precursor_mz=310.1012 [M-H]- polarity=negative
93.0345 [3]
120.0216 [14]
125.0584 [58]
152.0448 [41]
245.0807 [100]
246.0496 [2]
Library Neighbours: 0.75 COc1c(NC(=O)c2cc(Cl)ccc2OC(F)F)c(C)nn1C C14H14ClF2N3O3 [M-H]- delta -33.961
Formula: C14H15F2N3O3
Fragments: 245.0807 C12H11N3O3-, 152.0448 C6H6N3O2-
Groups: amide; methoxy; benzene ring; pyrazole
Smiles: COc1c(NC(=O)c2ccccc2OC(F)F)c(C)nn1C
Instrument: Bruker timsTOF Pro 2
Collision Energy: 40 eV
Ccs: 167.4
